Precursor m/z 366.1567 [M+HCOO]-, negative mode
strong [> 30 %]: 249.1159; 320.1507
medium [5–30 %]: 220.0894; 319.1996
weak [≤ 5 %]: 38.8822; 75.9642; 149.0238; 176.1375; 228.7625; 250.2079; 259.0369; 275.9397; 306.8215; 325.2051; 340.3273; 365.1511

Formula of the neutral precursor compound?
C18H19N5O
Does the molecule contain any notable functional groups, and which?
urea; benzene ring; pyridine; pyrazole
Q: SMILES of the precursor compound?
c1ccccc1-n1cc(CNC(=O)NCC)c(-c2ccncc2)n1
Record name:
3-ethyl-1-{[1-phenyl-3-(pyridin-4-yl)-1H-pyrazol-4-yl]methyl}urea
Instrument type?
Bruker timsTOF Pro 2
CE:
20 eV
Collision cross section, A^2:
193.8
